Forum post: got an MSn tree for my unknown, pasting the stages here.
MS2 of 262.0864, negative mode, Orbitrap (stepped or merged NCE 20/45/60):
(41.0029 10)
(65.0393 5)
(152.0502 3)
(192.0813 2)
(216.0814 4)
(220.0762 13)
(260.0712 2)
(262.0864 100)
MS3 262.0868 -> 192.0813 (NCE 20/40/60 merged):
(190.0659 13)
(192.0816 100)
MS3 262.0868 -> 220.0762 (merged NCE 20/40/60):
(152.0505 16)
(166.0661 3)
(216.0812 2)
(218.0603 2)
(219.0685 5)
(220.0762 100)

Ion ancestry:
C17H12NO2- -(C2H2O)-> C15H10NO-
- Which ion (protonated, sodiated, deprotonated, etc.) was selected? [M-H]-
- Write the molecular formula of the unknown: C17H13NO2
- Molecular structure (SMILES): Oc1cc(O)cc(C=Cc2ccnc3ccccc23)c1
- Name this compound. RV01
